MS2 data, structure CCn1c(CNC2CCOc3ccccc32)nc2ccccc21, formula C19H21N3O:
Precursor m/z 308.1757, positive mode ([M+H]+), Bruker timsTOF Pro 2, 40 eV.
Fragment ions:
INTENSE, over 30%: 105.0710 [C8H9+] / 133.0656 [C9H9O+] / 159.0927 [C10H11N2+] | FAINT, up to 5%: 79.0557 [C6H7+] / 103.0549 [C8H7+]
